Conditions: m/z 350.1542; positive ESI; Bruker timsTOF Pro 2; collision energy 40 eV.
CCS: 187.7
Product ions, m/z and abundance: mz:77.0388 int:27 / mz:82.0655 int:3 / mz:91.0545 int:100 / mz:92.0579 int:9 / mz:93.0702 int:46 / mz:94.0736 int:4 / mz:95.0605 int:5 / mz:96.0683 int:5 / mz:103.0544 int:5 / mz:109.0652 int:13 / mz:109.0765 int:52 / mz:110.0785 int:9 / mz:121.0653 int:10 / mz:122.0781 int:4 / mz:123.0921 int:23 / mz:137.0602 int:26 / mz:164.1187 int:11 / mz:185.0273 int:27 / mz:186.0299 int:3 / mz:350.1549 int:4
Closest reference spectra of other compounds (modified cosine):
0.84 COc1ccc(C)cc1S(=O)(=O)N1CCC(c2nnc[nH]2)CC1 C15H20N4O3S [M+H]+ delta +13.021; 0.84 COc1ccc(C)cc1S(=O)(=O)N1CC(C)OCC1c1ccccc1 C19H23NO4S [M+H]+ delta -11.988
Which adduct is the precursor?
[M+H]+
Candidate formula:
C17H23N3O3S
Assign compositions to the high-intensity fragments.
185.0273 C8H9O3S+; 164.1187 C9H14N3+; 123.0921 C7H11N2+; 109.0765 C6H9N2+; 109.0652 C7H9O+; 93.0702 C7H9+; 91.0545 C7H7+; 77.0388 C6H5+
Which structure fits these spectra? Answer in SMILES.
COc1ccc(C)cc1S(=O)(=O)N1CCC(c2ccnn2C)CC1
Exam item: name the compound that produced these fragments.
1-(2-methoxy-5-methylbenzenesulfonyl)-4-(1-methyl-1H-pyrazol-5-yl)piperidine
